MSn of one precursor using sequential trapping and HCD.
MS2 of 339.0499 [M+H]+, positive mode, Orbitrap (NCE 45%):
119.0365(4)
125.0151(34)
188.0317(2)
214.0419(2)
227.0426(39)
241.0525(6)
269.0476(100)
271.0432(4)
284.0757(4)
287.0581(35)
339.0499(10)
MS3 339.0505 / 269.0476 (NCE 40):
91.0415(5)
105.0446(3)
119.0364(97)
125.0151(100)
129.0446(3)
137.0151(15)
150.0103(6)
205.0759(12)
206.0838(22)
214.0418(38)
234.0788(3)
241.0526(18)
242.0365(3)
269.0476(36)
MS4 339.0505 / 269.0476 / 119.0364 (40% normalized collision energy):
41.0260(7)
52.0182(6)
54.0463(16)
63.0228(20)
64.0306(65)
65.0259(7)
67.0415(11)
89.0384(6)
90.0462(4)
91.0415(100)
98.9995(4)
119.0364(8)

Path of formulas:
C16H11ClF3N2O+, minus CHF3 gives C15H10ClN2O+
1. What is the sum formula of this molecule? C16H10ClF3N2O
2. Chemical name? 1-[3-(4-chlorobenzyl)imidazo[1,5-a]pyridin-1-yl]-2,2,2-trifluoroethanone
3. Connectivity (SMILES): O=C(c1nc(Cc2ccc(Cl)cc2)n2ccccc12)C(F)(F)F
